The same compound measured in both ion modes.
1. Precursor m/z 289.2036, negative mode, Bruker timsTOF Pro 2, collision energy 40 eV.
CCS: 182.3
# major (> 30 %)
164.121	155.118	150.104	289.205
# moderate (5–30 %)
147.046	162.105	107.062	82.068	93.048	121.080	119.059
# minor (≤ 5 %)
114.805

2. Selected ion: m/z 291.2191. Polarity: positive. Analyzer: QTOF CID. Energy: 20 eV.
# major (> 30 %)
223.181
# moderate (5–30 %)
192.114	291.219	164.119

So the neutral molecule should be 290.2109 from 289.2036 as [M-H]-; 290.2118 from 291.2191 as [M+H]+.
Write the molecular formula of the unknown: C16H26N4O. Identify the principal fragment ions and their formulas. from the [M+H]+ precursor, 223.181 C13H23N2O+; 192.114 C10H14N3O+; 164.119 C9H14N3+. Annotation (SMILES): O=C(CN1CCCCC1c1ncc[nH]1)NC1CCCCC1. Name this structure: N-cyclohexyl-2-[2-(1H-imidazol-2-yl)piperidin-1-yl]acetamide.
